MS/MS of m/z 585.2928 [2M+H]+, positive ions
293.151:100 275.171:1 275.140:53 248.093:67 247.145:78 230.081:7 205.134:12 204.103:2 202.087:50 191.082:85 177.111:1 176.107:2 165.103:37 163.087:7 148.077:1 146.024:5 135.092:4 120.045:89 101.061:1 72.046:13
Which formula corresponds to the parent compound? C15H20N2O4. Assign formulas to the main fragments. 293.151 C15H21N2O4+; 191.082 C10H11N2O2+; 120.045 C7H6NO+. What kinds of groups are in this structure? carboxylic acid; amide; benzene ring. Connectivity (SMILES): CN(C)C(=O)c1ccc(NC(=O)CC(C)(C)C(=O)O)cc1. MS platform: Bruker timsTOF Pro 2. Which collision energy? 60 eV. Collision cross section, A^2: 229.1.
